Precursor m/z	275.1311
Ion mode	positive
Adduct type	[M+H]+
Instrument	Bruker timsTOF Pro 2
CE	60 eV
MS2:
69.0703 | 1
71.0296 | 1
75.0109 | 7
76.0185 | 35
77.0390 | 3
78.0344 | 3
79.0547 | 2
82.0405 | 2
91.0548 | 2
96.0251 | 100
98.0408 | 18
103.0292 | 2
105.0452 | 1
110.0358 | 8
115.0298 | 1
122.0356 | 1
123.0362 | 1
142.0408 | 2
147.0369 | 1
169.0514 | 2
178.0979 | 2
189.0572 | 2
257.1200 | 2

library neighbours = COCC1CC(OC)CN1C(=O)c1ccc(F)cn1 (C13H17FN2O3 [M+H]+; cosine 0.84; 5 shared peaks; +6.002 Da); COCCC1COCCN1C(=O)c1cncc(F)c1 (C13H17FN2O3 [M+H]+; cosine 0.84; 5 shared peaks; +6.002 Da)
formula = C14H15FN4O
rdbe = 9
smiles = O=C(Nc1cc(C2CCCC2)[nH]n1)c1ncccc1F
